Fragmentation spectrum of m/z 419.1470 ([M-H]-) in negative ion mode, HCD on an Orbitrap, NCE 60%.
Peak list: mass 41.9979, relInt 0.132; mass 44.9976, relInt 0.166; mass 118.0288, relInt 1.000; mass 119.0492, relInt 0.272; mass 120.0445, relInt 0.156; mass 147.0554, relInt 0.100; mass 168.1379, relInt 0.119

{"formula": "C21H20N6O4", "precursor_ion": "C21H19N6O4-", "fragments": "44.9976 CHO2-; 41.9979 CNO-"}
